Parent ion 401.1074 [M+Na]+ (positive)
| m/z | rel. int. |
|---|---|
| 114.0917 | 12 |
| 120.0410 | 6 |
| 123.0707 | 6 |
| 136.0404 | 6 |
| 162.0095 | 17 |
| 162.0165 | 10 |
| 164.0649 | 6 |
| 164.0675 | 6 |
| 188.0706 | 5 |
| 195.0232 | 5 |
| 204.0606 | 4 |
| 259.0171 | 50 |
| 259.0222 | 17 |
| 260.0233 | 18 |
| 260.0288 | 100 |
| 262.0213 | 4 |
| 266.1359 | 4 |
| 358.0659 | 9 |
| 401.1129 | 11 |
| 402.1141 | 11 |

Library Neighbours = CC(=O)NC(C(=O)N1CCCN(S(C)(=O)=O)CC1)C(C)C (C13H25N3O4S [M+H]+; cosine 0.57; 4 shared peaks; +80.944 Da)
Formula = C17H22N4O2S2
Precursor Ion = C17H22N4NaO2S2+
Smiles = CC(Sc1nnc(Cc2cccs2)n1C1CC1)C(=O)N1CCOCC1
Instrument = Bruker timsTOF Pro 2
Collision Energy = 40 eV
Ccs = 192.7
